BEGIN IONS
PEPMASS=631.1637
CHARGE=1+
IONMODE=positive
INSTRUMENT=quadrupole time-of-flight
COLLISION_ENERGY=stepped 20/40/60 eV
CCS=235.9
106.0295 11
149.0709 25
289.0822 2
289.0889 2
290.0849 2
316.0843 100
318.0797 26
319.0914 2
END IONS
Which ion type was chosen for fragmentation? [2M+H]+
Composition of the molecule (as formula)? C16H14ClN3O2
Annotate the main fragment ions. 316.0843 C16H15ClN3O2+, 149.0709 C8H9N2O+, 106.0295 C6H4NO+
Inferred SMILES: O=C1NCCN(C(=O)c2cccnc2)C1c1ccccc1Cl
